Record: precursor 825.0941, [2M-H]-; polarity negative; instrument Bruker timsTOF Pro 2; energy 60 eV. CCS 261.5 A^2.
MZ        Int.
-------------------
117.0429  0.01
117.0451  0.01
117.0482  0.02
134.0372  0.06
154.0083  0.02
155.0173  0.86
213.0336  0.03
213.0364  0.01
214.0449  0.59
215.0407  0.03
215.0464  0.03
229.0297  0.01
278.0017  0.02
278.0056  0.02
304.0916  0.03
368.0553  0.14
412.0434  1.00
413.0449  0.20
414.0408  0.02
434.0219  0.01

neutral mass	413.0504
formula	C19H15N3O4S2
precursor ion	C38H29N6O8S4-
fragments	412.0434 C19H14N3O4S2-, 214.0449 C11H8N3S-, 155.0173 C7H7O2S-
smiles	Cc1ccc(C(=O)O)cc1S(=O)(=O)Nc1ccc(-c2cn3ccsc3n2)cc1
